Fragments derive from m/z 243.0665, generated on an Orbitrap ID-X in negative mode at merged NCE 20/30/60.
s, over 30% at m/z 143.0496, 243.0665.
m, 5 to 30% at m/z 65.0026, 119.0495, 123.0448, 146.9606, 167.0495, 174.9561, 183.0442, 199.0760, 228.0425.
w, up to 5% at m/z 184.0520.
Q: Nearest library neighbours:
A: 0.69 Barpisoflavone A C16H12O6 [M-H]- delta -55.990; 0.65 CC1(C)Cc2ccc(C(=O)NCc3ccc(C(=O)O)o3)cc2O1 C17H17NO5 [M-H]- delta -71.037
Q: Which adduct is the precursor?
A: [M-H]-
Q: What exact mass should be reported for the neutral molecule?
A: 244.0736
Q: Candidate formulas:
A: C14H12O4 (+0.9 ppm), C7H18ClN2O3P (-2.4 ppm), C11H13FO5 (-3.8 ppm), C7H9F5N4 (-3.9 ppm), C9H13ClN4O2 (+4.4 ppm); 12 CHNOPSFCl formulas within 5 ppm
Q: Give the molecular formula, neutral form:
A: C14H12O4
Q: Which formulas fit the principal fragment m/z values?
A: 199.0760 C13H11O2-; 183.0442 C12H7O2-; 119.0495 C8H7O-
Q: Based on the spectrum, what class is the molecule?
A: Phenylpropanoids and polyketides / Kavalactones
Q: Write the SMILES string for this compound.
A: COc1cc(C=Cc2ccc(O)cc2)oc(=O)c1
Q: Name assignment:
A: 6-[2-(4-Hydroxyphenyl)ethenyl]-4-methoxypyran-2-one
